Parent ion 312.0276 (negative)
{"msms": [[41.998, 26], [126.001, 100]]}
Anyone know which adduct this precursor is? [M-H]-. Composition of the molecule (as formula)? C15H11N3OS2. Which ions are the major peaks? 126.001 C5H4NOS-, 41.998 CNO-. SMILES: O=C(NC(=S)Nc1cccc2ncccc12)c1cccs1. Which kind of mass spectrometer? Orbitrap ID-X. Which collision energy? 20% (normalized).
